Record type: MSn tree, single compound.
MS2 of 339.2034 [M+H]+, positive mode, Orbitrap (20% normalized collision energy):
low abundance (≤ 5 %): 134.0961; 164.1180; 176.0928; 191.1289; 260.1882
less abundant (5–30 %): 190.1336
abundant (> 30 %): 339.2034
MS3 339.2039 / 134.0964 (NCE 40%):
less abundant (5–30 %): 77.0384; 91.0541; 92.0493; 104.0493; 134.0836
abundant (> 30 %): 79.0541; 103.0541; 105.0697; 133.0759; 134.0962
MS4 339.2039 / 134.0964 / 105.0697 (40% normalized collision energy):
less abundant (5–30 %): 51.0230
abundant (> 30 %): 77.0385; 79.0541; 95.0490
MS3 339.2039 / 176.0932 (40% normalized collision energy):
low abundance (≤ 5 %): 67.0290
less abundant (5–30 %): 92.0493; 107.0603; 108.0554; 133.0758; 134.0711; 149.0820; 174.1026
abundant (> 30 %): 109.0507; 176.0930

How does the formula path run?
C17H23N8+, minus C9H13N3 gives C8H10N5+
formula	C17H22N8
smiles	Cc1cc(N2CCN(c3nc(C)nc(C)c3C)CC2)n2ncnc2n1
name	2,4,5-trimethyl-6-(4-{5-methyl-[1,2,4]triazolo[1,5-a]pyrimidin-7-yl}piperazin-1-yl)pyrimidine
